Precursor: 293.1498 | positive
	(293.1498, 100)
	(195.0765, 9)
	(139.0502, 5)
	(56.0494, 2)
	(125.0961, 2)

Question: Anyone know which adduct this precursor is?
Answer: [M+H]+
Question: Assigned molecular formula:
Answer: C15H20N2O4
Question: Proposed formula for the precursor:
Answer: C15H21N2O4+
Question: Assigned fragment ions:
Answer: 195.0765 C9H11N2O3+, 139.0502 C6H7N2O2+
Question: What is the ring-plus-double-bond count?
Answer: 7
Question: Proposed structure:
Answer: O=C(NC1CCOC2(CCOCC2)C1)c1cncc(O)c1
Question: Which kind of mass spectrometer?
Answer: Orbitrap ID-X
Question: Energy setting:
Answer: NCE 15%
